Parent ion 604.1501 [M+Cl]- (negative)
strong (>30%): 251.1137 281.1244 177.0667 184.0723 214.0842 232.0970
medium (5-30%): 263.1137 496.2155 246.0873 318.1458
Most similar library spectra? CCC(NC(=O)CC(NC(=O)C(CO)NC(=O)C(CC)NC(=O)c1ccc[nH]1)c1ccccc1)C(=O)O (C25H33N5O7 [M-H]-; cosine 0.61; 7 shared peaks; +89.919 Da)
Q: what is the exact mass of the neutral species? 569.1808
Formula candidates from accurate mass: C25H33Cl2N5O6 (-0.2 ppm), C15H34F2N9O6PS2 (+4.9 ppm), C18H31F4N5O9S (+5.0 ppm); 284 CHNOPSFCl formulas within 5 ppm
Deduce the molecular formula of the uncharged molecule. C25H33Cl2N5O6
Classification: Peptidomimetics / Hybrid peptides
Biosynthetic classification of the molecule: Amino acids and Peptides > Oligopeptides > Cyclic peptides
What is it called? actinc
Structure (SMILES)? C1(=O)NC(c2ccccc2)CC(=O)NC(CC)C(=O)N2CC(Cl)C(Cl)C2C(=O)NC(CC)C(=O)NC1CO
Instrument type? Orbitrap ID-X
Energy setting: 30% (normalized)
